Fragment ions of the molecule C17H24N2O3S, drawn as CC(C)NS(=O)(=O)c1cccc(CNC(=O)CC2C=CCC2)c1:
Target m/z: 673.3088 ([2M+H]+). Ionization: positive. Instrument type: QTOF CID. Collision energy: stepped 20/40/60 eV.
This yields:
weak [below 5%]:
212.0742 [C10H14NO2S+]
medium [5-30%]:
83.0857 [C6H11+] / 170.0273 [C7H8NO2S+] / 213.0331 [C8H9N2O3S+]
strong [above 30% of base peak]:
295.1112 [C14H19N2O3S+] / 337.1583 [C17H25N2O3S+]
Ion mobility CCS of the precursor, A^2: 251.4
